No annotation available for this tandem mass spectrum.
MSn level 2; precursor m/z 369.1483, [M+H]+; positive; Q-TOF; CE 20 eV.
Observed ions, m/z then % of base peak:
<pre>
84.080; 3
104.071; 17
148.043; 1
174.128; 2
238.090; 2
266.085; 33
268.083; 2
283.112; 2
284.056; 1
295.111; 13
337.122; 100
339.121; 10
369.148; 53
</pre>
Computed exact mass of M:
368.1406
What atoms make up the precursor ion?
C17H25N2O5S+
For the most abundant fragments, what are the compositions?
337.122 C16H21N2O4S+, 295.111 C14H19N2O3S+, 266.085 C13H16NO3S+, 104.071 C4H10NO2+, 84.080 C5H10N+
Peak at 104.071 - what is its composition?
C4H10NO2+
List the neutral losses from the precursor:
CH4O (methanol) to 337.122, C3H6O2 (C3H6O2 (methyl acetate or propionic acid)) to 295.111
Any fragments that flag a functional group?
84.080 = tetrahydropyridinium (piperidine type)
Predicted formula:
C17H24N2O5S
Q: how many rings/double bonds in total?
7
Identify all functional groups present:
ester; amide; methoxy; sulfonamide; benzene ring; piperidine
Proposed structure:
COC(=O)CCNC(=O)Cc1ccc(S(=O)(=O)N2CCCCC2)cc1
